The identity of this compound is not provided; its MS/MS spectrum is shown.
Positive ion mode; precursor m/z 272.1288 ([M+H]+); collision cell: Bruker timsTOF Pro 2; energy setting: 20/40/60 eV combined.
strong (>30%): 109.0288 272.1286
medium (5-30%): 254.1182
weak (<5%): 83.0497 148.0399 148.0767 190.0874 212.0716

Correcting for [M+H]+, the parent compound comes out at 272.1288 - 1.0073 = 271.1215 Da.
With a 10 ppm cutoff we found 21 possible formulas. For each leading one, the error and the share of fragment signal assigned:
C10H23Cl2N3O -1.1 ppm, 93%
C16H17NO3 +2.5 ppm, 100%
C11H18ClN5O +5.7 ppm, 100%
C10H18N5O2P +6.3 ppm, 100%
C9H14FN7O2 +8.2 ppm, 100%
Parsimony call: C16H17NO3 (+2.5 ppm, RDBE 9) beats C11H18ClN5O, which covers the fragments equally but needs more heteroatom kinds.
Observed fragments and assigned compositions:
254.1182 C16H16NO2+, loss of water (H2O)
212.0716 C13H10NO2+, loss of C3H8O
148.0399 C8H6NO2+, loss of C8H12O
109.0288 C6H5O2+, loss of C10H13NO
Answer: C16H17NO3, Cc1ccc(C(=O)Nc2cccc3c2OC(C)(C)C3)o1
